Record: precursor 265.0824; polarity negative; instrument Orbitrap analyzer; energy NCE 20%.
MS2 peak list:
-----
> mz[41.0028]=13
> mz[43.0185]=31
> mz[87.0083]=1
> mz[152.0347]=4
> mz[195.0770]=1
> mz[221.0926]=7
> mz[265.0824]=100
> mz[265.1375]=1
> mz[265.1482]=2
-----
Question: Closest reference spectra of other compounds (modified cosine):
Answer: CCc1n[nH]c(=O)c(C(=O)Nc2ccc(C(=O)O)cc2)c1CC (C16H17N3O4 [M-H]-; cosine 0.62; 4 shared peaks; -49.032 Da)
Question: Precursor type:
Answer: [M-H]-
Question: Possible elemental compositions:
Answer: C7H15ClN6O3 (+1.0 ppm), C10H16F2N2O2S (-1.4 ppm), C12H14N2O5 (-2.2 ppm), C7H14F4N2O4 (+2.7 ppm); 11 CHNOPSFCl formulas within 5 ppm
Question: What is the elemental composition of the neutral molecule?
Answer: C12H14N2O5
Question: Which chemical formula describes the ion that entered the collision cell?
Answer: C12H13N2O5-
Question: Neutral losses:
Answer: CO2 (carbon dioxide) to 221.0926
Question: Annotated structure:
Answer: COc1ccc(C(=O)N2CCOC(C(=O)O)C2)cn1
